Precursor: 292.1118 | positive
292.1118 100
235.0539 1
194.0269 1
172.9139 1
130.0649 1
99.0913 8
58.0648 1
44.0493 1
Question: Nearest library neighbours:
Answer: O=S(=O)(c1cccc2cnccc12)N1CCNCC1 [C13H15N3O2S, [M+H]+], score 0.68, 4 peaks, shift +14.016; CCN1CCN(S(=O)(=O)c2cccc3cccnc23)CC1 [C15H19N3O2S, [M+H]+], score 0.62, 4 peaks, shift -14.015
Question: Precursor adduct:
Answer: [M+H]+
Question: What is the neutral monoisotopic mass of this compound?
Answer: 291.1041
Question: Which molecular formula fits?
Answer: C14H17N3O2S
Question: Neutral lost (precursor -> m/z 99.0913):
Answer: C9H7NO2S
Question: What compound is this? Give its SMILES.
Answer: O=S(=O)(c1cccc2cnccc12)N1CCCNCC1
Question: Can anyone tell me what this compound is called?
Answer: Fasudil
Question: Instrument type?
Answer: Orbitrap ID-X
Question: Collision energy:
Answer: 20% (normalized)
